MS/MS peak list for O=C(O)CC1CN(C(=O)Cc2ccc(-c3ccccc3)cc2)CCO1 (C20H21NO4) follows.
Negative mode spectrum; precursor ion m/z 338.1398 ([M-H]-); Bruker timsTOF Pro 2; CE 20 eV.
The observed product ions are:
144.0667 / 100
338.1414 / 30
167.0869 / 22
193.0665 / 7
294.1497 / 4
Ion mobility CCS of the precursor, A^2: 185.7
